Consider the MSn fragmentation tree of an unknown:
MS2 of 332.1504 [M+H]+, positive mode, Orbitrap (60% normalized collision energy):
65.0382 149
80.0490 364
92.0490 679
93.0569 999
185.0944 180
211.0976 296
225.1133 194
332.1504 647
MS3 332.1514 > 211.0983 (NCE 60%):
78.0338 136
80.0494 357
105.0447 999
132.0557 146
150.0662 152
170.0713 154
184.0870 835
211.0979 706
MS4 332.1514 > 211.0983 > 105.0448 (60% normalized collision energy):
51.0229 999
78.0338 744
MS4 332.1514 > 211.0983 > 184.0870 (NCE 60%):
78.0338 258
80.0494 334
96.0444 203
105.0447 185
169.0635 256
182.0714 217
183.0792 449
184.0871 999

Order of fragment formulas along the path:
C19H18N5O+ -(C7H7NO)-> C12H11N4+ -(C6H6N2)-> C6H5N2+
C19H18N5O+ -(C7H7NO)-> C12H11N4+ -(CHN)-> C11H10N3+
Formula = C19H17N5O
Name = 4-METHYL-2-(PYRIDIN-3-YL)-8-[(PYRIDIN-4-YL)METHYL]-5H,6H,7H,8H-PYRIDO[2,3-D]PYRIMIDIN-7-ONE
Smiles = c1(CN2C(=O)CCc3c(C)nc(-c4cccnc4)nc32)ccncc1
